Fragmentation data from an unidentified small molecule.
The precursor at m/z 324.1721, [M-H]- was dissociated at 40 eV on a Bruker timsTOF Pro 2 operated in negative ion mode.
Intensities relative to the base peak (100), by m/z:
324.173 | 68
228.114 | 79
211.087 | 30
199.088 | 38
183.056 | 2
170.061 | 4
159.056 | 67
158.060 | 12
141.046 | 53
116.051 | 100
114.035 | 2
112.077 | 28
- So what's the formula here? C19H23N3O2
- Structure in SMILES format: O=C(NC1CCN(C(=O)C2CCCC2)C1)c1cccc2cc[nH]c12
